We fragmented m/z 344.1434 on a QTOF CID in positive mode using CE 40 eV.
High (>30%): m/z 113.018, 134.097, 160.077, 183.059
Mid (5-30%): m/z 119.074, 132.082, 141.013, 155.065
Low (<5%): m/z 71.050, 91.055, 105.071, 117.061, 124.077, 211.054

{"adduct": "[M+H]+", "precursor_ion": "C18H22N3O2S+", "fragments": "183.059 C8H11N2OS+; 160.077 C10H10NO+; 134.097 C9H12N+", "formula": "C18H21N3O2S", "rdbe": "10", "smiles": "Cc1cccc2c1N(C(=O)Cc1csc(NC(=O)C(C)C)n1)CC2"}
